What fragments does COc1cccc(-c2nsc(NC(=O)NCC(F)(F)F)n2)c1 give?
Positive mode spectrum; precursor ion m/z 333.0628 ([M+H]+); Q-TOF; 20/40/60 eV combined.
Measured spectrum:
> (75.0018,9)
> (103.0421,9)
> (133.0527,54)
> (166.0323,64)
> (200.0104,6)
> (208.0545,100)
> (234.0336,16) (C10H8N3O2S+)
> (333.0632,39) (C12H12F3N4O2S+)
CCS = 174.2
